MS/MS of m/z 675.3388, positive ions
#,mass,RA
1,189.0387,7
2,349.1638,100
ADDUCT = [2M+Na]+
FORMULA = C18H22N4O2
FRAGMENTS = 349.1638 C18H22N4NaO2+, 189.0387 C6H6N4NaO2+
SMILES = CC(NC(=O)c1nccnc1C(N)=O)c1ccc(C(C)(C)C)cc1
INSTRUMENT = Bruker timsTOF Pro 2
COLLISION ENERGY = 60 eV
CCS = 258.5
